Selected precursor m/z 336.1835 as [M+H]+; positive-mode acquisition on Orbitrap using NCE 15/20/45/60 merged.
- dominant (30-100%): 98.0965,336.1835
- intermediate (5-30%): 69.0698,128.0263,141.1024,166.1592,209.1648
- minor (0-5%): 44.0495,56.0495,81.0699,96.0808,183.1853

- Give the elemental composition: C18H26ClN3O
- Unsaturation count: 7
- Translate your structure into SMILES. O=C(NCC1CCN(C2CCCC2)CC1)Nc1ccccc1Cl
- Any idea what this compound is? 1-(2-Chlorophenyl)-3-((1-cyclopentylpiperidin-4-yl)methyl)urea
